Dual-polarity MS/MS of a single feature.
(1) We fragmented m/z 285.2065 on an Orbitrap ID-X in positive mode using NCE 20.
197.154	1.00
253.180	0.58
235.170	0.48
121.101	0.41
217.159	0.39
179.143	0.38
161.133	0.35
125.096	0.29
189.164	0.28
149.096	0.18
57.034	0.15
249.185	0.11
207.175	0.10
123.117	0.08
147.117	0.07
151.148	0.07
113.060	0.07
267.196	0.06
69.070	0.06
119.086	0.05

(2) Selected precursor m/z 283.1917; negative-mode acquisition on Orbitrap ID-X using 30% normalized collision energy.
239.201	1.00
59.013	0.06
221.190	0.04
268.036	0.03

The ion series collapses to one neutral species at 284.1992 from 285.2065 as [M+H]+, 284.1990 from 283.1917 as [M-H]-.
formula	C16H28O4
fragments	from the [M-H]- precursor, 239.201 C15H27O2-, 59.013 C2H3O2-
class	Organoheterocyclic compounds > Oxepanes
smiles	CCCCCCC1OC23OC1CCC2CCC(O)C3O
